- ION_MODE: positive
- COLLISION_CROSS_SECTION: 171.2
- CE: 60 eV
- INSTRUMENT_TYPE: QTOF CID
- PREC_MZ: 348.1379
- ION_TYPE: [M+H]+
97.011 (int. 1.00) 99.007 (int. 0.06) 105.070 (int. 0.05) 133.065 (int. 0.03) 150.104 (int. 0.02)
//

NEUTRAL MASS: 347.1304
PRECURSOR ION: C17H22N3O3S+
FRAGMENTS: 105.070 C8H9+; 97.011 C5H5S+
FORMULA: C17H21N3O3S
RDBE: 9
GROUPS: amide; imide; tertiary amine; urea; benzene ring; thiophene
SMILES: CC(C(=O)NC(N)=O)N(C)Cc1ccc(OCc2cccs2)cc1
